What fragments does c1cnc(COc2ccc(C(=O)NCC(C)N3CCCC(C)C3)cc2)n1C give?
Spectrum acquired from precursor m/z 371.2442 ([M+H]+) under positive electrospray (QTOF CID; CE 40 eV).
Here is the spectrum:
m/z 272.1397 | 0.50 <C15H18N3O2+>; 215.0818 | 1.00 <C12H11N2O2+>; 214.0977 | 0.14 <C12H12N3O+>; 190.0864 | 0.04 <C11H12NO2+>; 187.0872 | 0.13 <C11H11N2O+>; 178.0861 | 0.12 <C10H12NO2+>; 140.1437 | 0.08 <C9H18N+>; 95.0606 | 0.99 <C5H7N2+>.
Ion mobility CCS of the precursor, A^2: 201.7
